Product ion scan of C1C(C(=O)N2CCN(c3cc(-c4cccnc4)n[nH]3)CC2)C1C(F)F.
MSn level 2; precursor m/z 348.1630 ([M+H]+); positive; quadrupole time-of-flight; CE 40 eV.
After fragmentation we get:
s [30-100%]: 118.065 [C8H8N+] 173.083 187.098 [C10H11N4+] 230.140 [C12H16N5+] 348.163 [C17H20F2N5O+]
m [5-30%]: 117.058 119.031 [C5H5F2O+] 228.124 [C12H14N5+]
